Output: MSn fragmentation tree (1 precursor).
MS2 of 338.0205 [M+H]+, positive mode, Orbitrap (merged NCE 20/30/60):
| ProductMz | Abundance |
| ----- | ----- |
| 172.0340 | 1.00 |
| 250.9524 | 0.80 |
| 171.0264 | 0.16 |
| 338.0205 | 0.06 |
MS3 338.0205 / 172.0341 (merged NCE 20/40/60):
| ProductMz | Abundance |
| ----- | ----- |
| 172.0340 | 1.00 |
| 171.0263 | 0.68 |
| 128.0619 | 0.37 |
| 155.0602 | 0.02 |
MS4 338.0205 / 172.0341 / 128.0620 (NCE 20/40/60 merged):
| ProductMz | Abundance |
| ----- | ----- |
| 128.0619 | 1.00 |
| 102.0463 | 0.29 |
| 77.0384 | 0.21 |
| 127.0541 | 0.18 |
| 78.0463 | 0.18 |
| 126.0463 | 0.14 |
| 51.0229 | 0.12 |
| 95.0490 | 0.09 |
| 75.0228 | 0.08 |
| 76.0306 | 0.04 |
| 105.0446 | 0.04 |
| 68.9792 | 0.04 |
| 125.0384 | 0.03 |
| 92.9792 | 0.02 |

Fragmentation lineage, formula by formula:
C15H17BrNOS+, minus C4H9BrNO gives C11H8S+, minus CS gives C10H8+
- Composition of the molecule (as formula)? C15H16BrNOS
- Canonical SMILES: Brc1cc(CN2CCOCC2)c(-c2ccccc2)s1
